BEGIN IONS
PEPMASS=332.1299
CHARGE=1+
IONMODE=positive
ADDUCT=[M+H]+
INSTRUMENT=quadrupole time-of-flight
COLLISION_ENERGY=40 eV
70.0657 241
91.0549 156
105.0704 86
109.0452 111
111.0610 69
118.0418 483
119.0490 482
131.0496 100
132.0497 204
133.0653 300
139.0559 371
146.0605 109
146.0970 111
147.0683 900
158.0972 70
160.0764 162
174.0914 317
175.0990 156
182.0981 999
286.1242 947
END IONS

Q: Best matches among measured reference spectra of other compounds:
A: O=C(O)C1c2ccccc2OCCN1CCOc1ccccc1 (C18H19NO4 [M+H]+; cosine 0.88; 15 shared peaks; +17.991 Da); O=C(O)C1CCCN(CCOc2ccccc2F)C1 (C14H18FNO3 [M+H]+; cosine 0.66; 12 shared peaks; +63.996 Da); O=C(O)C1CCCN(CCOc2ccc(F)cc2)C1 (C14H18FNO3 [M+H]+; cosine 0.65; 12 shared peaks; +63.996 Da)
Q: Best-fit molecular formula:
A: C18H18FNO4
Q: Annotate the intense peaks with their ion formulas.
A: 286.1242 C17H17FNO2+; 182.0981 C10H13FNO+; 147.0683 C9H9NO+; 119.0490 C8H7O+; 118.0418 C8H6O+
Q: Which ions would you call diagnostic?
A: 109.0452 = fluorobenzyl
Q: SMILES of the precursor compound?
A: O=C(O)C1c2ccccc2OCCN1CCOc1ccccc1F
Q: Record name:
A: 4-[2-(2-fluorophenoxy)ethyl]-2,3,4,5-tetrahydro-1,4-benzoxazepine-5-carboxylic acid
